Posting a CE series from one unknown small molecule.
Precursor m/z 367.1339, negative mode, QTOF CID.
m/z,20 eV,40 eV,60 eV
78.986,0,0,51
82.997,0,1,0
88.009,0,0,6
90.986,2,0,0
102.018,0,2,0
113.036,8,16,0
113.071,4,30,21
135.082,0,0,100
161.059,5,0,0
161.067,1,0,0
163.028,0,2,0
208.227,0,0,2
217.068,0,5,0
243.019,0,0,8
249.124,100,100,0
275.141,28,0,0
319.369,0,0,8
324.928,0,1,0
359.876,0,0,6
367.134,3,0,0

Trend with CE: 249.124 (C13H17N2O3-) dominant early, 135.082 (C9H11O-) dominant late.
adduct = [M-H]-
fragments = 275.141 C15H19N2O3-, 249.124 C13H17N2O3-, 135.082 C9H11O-, 113.071 C5H9N2O-, 113.036 C4H5N2O2-, 78.986 CH3O2S-
formula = C17H24N2O5S
smiles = COc1cc(CC(=O)NC(C)C(=O)N2CCS(=O)(=O)CC2)ccc1C
